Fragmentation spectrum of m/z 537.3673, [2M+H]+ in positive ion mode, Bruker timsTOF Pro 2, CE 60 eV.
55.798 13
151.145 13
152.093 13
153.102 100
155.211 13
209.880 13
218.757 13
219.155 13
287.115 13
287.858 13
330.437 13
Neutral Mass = 268.1787
Formula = C14H24N2O3
Fragments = 153.102 C8H13N2O+
Smiles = COC1(CCNC(=O)C2CC(C)CC(=O)N2)CCC1
